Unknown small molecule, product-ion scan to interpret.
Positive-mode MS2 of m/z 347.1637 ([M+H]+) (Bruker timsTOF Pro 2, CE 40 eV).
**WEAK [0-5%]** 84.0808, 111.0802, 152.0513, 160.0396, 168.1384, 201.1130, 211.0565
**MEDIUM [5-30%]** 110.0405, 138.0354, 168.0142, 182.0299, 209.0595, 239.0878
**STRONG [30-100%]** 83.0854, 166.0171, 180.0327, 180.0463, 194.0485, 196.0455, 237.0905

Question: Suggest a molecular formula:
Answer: C18H23ClN4O
Question: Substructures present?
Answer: amide, aniline nitrogen, nitrile, pyridine, aryl chloride
Question: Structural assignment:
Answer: N#Cc1cnc(N2CCCN(C(=O)CC3CCCC3)CC2)c(Cl)c1
